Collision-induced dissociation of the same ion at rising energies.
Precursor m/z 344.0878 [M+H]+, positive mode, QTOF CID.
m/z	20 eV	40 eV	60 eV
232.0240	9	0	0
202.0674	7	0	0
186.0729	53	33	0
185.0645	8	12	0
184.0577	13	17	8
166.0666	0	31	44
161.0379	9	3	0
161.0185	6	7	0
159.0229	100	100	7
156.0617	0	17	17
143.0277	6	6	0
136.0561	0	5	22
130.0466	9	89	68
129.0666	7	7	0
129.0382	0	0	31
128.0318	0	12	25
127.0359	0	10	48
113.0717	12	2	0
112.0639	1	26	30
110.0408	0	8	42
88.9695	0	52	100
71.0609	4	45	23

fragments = 186.0729 C9H10F2NO+; 184.0577 C9H8F2NO+; 166.0666 C9H9FNO+; 156.0617 C8H8F2N+; 136.0561 C8H7FN+; 130.0466 C6H6F2N+; 128.0318 C6H4F2N+; 113.0717 C5H9N2O+
formula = C14H15F2N3O3S
smiles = CCc1noc(CS(=O)C(C)C(=O)Nc2c(F)cccc2F)n1
